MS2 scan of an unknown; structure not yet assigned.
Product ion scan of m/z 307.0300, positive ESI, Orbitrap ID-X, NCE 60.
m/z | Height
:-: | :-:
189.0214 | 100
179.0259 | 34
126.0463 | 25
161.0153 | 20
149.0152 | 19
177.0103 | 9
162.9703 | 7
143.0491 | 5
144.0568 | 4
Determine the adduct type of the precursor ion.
[M+H]+
Exact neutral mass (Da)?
306.0230
Formula, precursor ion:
C14H12ClN2O2S+
Assign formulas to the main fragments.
161.0153 C10H6Cl+, 126.0463 C10H6+
Determine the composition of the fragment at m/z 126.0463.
C10H6+
What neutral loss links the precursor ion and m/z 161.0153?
C4H6N2O2S
Neutral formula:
C14H11ClN2O2S
Degrees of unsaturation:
10
List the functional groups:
benzene ring, pyrazole, aryl chloride
Compound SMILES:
Cc1ccn(S(=O)(=O)c2ccc(Cl)c3ccccc23)n1
